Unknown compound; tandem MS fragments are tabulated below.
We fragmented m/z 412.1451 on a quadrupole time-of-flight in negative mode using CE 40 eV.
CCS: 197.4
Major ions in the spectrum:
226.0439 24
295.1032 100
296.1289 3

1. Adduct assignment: [M+HCOO]-
2. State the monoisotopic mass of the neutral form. 367.1467
3. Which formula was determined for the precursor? C20H22N5O3S-
4. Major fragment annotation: 295.1032 C16H15N4S-; 226.0439 C12H8N3S-
5. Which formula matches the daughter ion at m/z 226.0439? C12H8N3S-
6. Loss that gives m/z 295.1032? C4H7NO3
7. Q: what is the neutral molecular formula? C19H21N5OS
8. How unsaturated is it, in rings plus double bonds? 12
9. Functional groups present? urea, benzene ring, piperazine, thiophene, pyrimidine
10. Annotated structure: CCNC(=O)N1CCN(c2ncnc3sc(-c4ccccc4)cc23)CC1
11. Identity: N-ethyl-4-{6-phenylthieno[2,3-d]pyrimidin-4-yl}piperazine-1-carboxamide
